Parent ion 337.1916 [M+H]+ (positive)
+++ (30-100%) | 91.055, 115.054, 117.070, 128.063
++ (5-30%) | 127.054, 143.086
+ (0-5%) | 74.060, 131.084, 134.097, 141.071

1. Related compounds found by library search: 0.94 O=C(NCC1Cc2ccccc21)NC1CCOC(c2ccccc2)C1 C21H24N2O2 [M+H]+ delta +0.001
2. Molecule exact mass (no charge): 336.1838
3. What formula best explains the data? C21H24N2O2
4. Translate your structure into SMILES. O=C(NC1CCOC(c2ccccc2)C1)NC1CC1c1ccccc1
5. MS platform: Bruker timsTOF Pro 2
6. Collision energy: 60 eV
7. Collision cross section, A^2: 185.7
